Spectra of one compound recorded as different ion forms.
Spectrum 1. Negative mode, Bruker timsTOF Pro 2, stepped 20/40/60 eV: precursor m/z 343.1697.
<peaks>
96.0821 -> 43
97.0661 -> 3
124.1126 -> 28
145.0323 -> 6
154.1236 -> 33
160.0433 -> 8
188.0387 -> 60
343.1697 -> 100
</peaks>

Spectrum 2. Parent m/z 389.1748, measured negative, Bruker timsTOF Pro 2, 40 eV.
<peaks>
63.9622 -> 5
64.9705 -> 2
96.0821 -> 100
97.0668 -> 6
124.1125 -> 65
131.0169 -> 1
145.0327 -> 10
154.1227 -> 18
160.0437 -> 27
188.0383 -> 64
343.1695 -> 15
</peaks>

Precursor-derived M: 344.1770 from 343.1697 as [M-H]-, 344.1766 from 389.1748 as [M+HCOO]-.
formula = C16H28N2O4S
fragments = from the [M+HCOO]- precursor, 188.0383 C7H10NO3S-; 160.0437 C6H10NO2S-; 154.1227 C9H16NO-; 124.1125 C8H14N-; 96.0821 C6H10N-
smiles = O=C(NCC1CCS(=O)(=O)CC1)N1CCOCC(C2CCC2)C1
